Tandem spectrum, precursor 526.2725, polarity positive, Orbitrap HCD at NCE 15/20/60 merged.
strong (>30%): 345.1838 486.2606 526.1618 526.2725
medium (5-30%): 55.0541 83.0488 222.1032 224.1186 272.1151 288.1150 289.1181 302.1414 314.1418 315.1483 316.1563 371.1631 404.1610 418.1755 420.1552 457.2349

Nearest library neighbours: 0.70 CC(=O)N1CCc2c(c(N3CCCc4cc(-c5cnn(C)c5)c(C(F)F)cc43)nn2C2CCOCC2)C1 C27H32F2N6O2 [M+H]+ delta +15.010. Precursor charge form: [M+H]+. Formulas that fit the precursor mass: C27H41F2N3OS2 (-1.3 ppm), C27H33F2N7O2 (-2.2 ppm), C29H37ClFN5O (-3.5 ppm); 116 CHNOPSFCl formulas within 5 ppm. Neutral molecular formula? C27H33F2N7O2. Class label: Organic nitrogen compounds > Organonitrogen compounds > Amines. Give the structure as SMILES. CNC(=O)N1CCc2c(c(N3CCCc4cc(-c5cnn(C)c5)c(C(F)F)cc43)nn2C2CCOCC2)C1.
